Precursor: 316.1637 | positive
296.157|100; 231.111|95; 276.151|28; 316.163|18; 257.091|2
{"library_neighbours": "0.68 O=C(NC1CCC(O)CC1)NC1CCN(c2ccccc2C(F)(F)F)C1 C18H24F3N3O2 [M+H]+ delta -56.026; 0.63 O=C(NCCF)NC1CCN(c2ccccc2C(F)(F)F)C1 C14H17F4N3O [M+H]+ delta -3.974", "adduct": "[M+H]+", "formula": "C15H20F3N3O", "fragments": "296.157 C15H20F2N3O+; 276.151 C15H19FN3O+; 231.111 C11H14F3N2+", "neutral_losses": "FH (hydrogen fluoride) to 296.157", "groups": "amide, primary amine, aniline nitrogen, benzene ring, piperazine, trifluoromethyl", "smiles": "CCC(N)C(=O)N1CCN(c2ccc(C(F)(F)F)cc2)CC1", "name": "2-amino-1-{4-[4-(trifluoromethyl)phenyl]piperazin-1-yl}butan-1-one", "instrument": "Bruker timsTOF Pro 2", "collision_energy": "20 eV", "ccs": "170.1"}
